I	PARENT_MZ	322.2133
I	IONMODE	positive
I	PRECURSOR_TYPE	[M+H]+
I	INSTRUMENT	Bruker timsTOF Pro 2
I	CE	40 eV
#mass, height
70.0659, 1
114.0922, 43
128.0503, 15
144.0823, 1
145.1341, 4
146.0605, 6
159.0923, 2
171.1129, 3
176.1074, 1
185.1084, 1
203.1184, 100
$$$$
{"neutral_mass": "321.2052", "formula": "C17H27N3O3", "precursor_ion": "C17H28N3O3+", "fragments": "203.1184 C12H15N2O+; 146.0605 C9H8NO+; 145.1341 C7H17N2O+; 128.0503 C9H6N+; 114.0922 C6H12NO+", "smiles": "C(CN(C)C(=O)NCC(OC)c1ccccc1)N1CCOCC1"}
